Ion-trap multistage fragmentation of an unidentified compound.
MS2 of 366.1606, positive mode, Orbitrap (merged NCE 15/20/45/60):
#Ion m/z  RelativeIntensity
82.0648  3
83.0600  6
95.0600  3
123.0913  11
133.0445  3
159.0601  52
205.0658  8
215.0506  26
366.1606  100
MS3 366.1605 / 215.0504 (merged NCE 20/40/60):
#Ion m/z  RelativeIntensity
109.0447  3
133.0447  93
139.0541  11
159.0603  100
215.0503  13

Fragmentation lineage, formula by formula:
C21H21FN3O2+, minus C8H13N3 gives C13H8FO2+
{"adduct": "[M+H]+", "formula": "C21H20FN3O2", "smiles": "Cc1nccn1CC1CN(C(=O)c2cccc(Oc3ccc(F)cc3)c2)C1", "name": "1-({1-[3-(4-fluorophenoxy)benzoyl]azetidin-3-yl}methyl)-2-methyl-1H-imidazole"}
